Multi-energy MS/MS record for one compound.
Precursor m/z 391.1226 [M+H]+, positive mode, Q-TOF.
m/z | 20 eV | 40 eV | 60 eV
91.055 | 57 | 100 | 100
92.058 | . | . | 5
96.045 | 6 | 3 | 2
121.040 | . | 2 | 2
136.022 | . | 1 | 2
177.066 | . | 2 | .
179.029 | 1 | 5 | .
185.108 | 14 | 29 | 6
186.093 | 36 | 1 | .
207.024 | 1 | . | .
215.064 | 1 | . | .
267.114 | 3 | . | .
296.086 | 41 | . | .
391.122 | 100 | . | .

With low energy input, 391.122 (C21H19N4O2S+) is the prominent product ion; with high energy input, 91.055 (C7H7+) is.
1. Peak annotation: 296.086 C16H14N3OS+, 185.108 C12H13N2+, 91.055 C7H7+
2. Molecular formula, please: C21H18N4O2S
3. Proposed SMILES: c1(-c2ccsc2)noc(CCC(=O)N(Cc2ccccc2)c2ccncc2)n1
